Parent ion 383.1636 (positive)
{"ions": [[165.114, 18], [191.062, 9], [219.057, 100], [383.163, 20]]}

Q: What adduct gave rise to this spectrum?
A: [M+H]+
Q: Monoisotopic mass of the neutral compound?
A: 382.1554
Q: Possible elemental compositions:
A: C13H25Cl2FN8 (0.0 ppm), C19H19FN6O2 (+2.5 ppm), C18H29ClF2O2S (+4.8 ppm), C15H27ClF4O4 (+7.7 ppm); 105 CHNOPSFCl formulas within 10 ppm
Q: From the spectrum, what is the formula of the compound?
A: C19H19FN6O2
Q: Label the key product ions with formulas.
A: 219.057 C11H8FN2O2+, 191.062 C10H8FN2O+, 165.114 C8H13N4+
Q: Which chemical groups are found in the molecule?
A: amide; benzene ring; piperazine; pyrimidine; aryl fluoride
Q: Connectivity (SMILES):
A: Cc1cc2c(=O)n(CC(=O)N3CCN(c4ncccn4)CC3)cnc2cc1F
Q: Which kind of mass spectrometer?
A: Bruker timsTOF Pro 2
Q: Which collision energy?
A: 20 eV
Q: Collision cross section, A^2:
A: 182.5
